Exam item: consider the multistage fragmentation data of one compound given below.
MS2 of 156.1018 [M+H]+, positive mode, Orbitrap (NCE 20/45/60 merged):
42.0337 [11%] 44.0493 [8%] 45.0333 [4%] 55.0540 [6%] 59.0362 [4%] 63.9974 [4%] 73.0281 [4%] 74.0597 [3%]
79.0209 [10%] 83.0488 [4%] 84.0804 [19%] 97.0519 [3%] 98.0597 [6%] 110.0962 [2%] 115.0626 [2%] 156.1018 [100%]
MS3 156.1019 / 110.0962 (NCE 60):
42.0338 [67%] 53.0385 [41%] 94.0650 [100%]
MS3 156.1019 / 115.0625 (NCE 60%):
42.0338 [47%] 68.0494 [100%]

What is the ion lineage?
C8H14NO2+, minus CH2O2 gives C7H12N+
C8H14NO2+, minus C3H5 gives C5H9NO2+
FORMULA: C8H13NO2
NP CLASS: Alkaloids; Ornithine alkaloids; Tropane alkaloids
SMILES: CN1C2CC(O)CC1C1OC12
NAME: Scopine
